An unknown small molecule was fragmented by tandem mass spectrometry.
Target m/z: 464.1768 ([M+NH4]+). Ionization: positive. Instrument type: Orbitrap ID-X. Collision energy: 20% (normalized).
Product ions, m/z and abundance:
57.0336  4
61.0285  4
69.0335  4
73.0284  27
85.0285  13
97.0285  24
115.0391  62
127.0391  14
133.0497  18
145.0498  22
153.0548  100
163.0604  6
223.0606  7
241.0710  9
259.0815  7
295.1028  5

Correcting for [M+NH4]+, the parent compound comes out at 464.1768 - 18.0338 = 446.1430 Da.
5 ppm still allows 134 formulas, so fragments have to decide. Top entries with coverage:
C14H23N8O7P +0.5 ppm, 100%
C20H30O7S2 -0.7 ppm, 98%
C21H29ClFO5P +1.0 ppm, 100%
C19H26O12 +1.2 ppm, 100%
C18H24F2N4O5S -1.3 ppm, 100%
Fragment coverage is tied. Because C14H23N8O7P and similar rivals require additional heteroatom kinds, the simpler C19H26O12 is chosen (+1.2 ppm; RDBE 7).
How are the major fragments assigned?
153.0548 C8H9O3+, loss of C11H21NO9
145.0498 C6H9O4+, loss of C13H21NO8
115.0391 C5H7O3+, loss of C14H23NO9
97.0285 C5H5O2+, loss of C14H25NO10
73.0284 C3H5O2+, loss of C16H25NO10
Fragments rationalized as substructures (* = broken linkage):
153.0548 *Oc1ccccc1C(=O)OC
73.0284 *CC(O)C(*)O
Biological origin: Paeonia tenuifolia, Paeonia anomala, Gaultheria pyroloides and 2 more
It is Gaultherin, C19H26O12; SMILES string COC(=O)c1ccccc1OC1OC(COC2OCC(O)C(O)C2O)C(O)C(O)C1O.
